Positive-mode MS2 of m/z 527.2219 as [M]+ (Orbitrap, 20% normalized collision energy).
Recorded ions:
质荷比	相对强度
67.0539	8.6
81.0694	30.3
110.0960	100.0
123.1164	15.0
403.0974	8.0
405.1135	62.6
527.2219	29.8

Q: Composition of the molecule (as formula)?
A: C30H37Cl2N2O2+
Q: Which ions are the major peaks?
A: 405.1135 C21H23Cl2N2O2+, 123.1164 C9H15+, 110.0960 C7H12N+, 81.0694 C6H9+, 67.0539 C5H7+
Q: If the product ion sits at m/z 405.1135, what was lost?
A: C9H14
Q: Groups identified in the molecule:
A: amide; quaternary ammonium; benzene ring; piperidine; aryl chloride
Q: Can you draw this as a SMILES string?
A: C1CC(NC(=O)C2c3cc(Cl)ccc3Oc3ccc(Cl)cc32)CC[N+]1(CC)CC1=CCCCCCC1
